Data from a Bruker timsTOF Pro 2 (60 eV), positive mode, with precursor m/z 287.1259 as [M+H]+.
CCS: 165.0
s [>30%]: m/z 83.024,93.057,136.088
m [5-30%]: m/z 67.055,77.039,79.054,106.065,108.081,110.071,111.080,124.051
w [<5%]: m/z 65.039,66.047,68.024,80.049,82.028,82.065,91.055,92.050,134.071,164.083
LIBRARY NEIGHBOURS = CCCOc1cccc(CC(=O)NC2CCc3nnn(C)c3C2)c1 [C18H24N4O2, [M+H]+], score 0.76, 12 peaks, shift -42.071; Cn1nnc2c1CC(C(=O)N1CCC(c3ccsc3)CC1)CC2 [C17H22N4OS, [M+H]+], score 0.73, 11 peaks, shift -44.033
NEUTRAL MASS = 286.1178
FORMULA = C13H14N6O2
RDBE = 10
SMILES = Cc1nc(-c2noc(C3CCc4nnn(C)c4C3)n2)co1
